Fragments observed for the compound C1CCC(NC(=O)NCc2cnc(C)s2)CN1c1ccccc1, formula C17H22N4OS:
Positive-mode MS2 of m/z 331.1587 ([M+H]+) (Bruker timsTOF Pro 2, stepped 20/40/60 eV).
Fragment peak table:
strong (>30%): 177.140 [C11H17N2+] 160.113 [C11H14N+]
medium (5-30%): 331.159 [C17H23N4OS+] 203.118 [C12H15N2O+] 158.097 [C11H12N+] 137.041 132.081 [C9H10N+] 130.066 [C9H8N+] 118.066 [C8H8N+] 112.022 [C5H6NS+] 104.050 [C7H6N+] 77.039 [C6H5+]
CCS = 179.8
